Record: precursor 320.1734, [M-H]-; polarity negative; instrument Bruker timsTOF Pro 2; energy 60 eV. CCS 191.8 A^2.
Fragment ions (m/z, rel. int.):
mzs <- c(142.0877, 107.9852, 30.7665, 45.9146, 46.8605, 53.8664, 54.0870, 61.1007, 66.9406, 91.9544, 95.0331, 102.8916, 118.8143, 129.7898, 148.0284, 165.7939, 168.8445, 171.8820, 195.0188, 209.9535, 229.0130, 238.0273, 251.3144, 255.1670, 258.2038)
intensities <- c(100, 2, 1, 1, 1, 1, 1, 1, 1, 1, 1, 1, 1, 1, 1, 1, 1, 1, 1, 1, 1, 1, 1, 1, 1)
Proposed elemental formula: C15H23N5O3. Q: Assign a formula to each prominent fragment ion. 142.0877 C7H12NO2-. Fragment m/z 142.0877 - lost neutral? C8H10N4O. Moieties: carboxylic acid, urea, piperidine, pyrimidine. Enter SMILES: OC(=O)CC1CCCN(C(=O)NCc2ccnc(N(C)C)n2)C1. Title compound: 2-[1-({[2-(dimethylamino)pyrimidin-4-yl]methyl}carbamoyl)piperidin-3-yl]acetic acid.
